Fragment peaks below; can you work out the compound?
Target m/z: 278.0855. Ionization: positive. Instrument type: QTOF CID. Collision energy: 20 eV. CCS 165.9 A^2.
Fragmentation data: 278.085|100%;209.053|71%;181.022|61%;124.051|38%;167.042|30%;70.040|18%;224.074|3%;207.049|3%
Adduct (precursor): [M+H]+
Uncharged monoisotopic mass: 277.0775
Precursor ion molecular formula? C12H10F2N5O+
Assign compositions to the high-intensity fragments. 209.053 C10H7F2N2O+, 181.022 C8H3F2N2O+, 167.042 C8H5F2N2+, 70.040 C2H4N3+
Label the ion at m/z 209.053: C10H7F2N2O+
Which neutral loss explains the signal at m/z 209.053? C2H3N3
Which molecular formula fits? C12H9F2N5O
How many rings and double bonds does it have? 10
Which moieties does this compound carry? benzene ring, aryl fluoride
Please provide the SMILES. Fc1ccc(-c2noc(CCn3cncn3)n2)cc1F
